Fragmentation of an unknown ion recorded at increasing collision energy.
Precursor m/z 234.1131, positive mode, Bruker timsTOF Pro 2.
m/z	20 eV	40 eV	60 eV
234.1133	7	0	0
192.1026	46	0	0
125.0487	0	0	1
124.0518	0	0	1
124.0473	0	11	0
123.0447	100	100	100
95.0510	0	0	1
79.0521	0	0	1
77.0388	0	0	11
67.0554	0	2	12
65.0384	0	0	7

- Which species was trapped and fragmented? [M+H-H2O]+
- what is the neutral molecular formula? C13H17NO4
- Tentative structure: Cc1cc(C)c(C(=O)N2CCCC2CC(=O)O)o1
